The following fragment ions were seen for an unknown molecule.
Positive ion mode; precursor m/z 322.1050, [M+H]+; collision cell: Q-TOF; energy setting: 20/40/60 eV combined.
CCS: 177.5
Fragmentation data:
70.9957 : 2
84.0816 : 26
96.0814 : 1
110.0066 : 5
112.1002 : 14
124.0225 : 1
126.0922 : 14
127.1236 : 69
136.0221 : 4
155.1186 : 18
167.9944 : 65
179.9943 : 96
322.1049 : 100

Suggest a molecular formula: C15H19N3OS2
Notes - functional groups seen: lactam, tertiary amine, piperazine, thiophene, thiazole
Assigned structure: CN1CCN(Cc2cnc(-c3cccs3)s2)C(C)(C)C1=O
